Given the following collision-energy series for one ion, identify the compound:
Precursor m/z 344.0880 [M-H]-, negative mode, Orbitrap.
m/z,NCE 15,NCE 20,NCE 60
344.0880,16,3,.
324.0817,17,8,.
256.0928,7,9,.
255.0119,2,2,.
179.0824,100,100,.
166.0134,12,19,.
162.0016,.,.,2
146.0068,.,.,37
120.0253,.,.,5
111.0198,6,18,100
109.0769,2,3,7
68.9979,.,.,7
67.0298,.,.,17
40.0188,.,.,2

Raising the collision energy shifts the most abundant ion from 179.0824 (C9H11N2O2-) to 111.0198 (C4H3N2O2-).
1. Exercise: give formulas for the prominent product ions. 324.0817 C17H14N3O2S-, 179.0824 C9H11N2O2-, 166.0134 C8H5FNS-, 146.0068 C8H4NS-, 111.0198 C4H3N2O2-, 67.0298 C3H3N2-
2. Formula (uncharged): C17H16FN3O2S
3. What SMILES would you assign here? N#Cc1ccc(F)c(CSc2nc(O)cc(=O)n2C2CCCC2)c1
